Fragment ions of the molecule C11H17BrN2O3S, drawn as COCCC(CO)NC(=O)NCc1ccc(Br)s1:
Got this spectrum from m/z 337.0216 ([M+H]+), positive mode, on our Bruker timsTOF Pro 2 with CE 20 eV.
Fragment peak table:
70.065 (rel. 8) C4H8N+ | 74.061 (rel. 12) C3H8NO+ | 85.066 (rel. 3) C5H9O+
88.076 (rel. 4) C4H10NO+ | 102.092 (rel. 18) C5H12NO+ | 120.102 (rel. 100) C5H14NO2+
146.082 (rel. 24) C6H12NO3+ | 174.922 (rel. 60) C5H4BrS+ | 177.918 (rel. 2)
225.069 (rel. 3) C10H13N2O2S+ | 239.088 (rel. 6) | 304.993 (rel. 7) C10H14BrN2O2S+
306.997 (rel. 7) | 319.012 (rel. 3) C11H16BrN2O2S+ | 337.020 (rel. 2) C11H18BrN2O3S+
